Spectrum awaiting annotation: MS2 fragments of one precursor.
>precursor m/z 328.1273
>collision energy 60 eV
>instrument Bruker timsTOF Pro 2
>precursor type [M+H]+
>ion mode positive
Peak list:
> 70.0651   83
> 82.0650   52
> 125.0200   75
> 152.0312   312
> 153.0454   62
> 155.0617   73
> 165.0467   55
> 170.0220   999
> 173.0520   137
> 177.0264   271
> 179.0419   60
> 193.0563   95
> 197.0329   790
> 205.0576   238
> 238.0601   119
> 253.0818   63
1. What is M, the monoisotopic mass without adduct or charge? 327.1195
2. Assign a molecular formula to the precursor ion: C15H17F3N3O2+
3. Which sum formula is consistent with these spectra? C15H16F3N3O2
4. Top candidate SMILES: COCC(=O)N1CCN(c2ccc(C#N)cc2C(F)(F)F)CC1
